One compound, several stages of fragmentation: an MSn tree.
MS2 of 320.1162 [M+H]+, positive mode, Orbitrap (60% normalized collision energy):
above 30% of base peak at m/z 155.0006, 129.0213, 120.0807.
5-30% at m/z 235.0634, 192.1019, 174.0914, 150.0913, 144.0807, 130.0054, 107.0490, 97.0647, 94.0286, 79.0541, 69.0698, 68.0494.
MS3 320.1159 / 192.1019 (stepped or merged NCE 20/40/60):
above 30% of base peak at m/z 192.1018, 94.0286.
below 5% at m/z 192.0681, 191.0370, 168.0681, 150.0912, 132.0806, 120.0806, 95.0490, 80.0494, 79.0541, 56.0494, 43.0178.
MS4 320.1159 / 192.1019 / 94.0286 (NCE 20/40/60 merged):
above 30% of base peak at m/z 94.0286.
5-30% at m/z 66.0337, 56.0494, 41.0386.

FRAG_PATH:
C16H19ClN3O2+, minus C5H5ClN2 gives C11H14NO2+
1. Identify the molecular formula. C16H18ClN3O2
2. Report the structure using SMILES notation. O=C(CC1(n2cccc2)CCOCC1)Nc1ccc(Cl)cn1
